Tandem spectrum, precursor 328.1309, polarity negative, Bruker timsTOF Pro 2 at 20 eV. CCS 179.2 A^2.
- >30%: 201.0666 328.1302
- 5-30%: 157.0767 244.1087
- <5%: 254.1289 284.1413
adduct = [M-H]-
formula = C17H19N3O4
smiles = Cc1nn(-c2ccccc2)cc1C(=O)N1CCOC(CC(=O)O)C1
